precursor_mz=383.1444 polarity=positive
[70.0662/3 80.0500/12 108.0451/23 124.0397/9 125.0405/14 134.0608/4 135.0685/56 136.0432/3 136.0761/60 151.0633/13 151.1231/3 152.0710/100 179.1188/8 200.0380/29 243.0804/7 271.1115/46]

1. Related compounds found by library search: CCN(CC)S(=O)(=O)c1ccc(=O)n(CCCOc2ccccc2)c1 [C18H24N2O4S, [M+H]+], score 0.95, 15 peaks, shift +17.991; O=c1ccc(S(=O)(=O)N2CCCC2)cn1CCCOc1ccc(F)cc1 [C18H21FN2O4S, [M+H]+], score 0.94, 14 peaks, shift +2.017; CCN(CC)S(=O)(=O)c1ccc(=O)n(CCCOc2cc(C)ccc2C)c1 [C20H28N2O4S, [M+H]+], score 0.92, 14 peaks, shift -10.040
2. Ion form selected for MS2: [M+H]+
3. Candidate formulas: C13H27ClN6OS2 (-1.3 ppm), C9H25F2N6O4PS (+2.0 ppm), C18H23FN2O4S (+2.3 ppm), C17H26Cl2F2N2O (-5.0 ppm), C16H29Cl2N2O2P (+7.2 ppm); 124 CHNOPSFCl formulas within 10 ppm
4. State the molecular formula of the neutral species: C18H23FN2O4S
5. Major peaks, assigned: 271.1115 C12H19N2O3S+, 200.0380 C8H10NO3S+, 152.0710 C8H10NO2+, 151.0633 C8H9NO2+, 136.0761 C8H10NO+, 136.0432 C4H10NO2S+, 125.0405 C7H6FO+, 80.0500 C5H6N+
6. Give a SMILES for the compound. CCN(CC)S(=O)(=O)c1ccc(=O)n(CCCOc2ccc(F)cc2)c1
7. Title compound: N,N-diethyl-1-[3-(4-fluorophenoxy)propyl]-6-oxo-1,6-dihydropyridine-3-sulfonamide
8. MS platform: Bruker timsTOF Pro 2
9. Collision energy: 40 eV
10. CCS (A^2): 192.6
